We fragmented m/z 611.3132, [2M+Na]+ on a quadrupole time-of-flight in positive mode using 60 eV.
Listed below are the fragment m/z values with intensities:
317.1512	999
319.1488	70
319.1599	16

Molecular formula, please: C12H26N2O4S
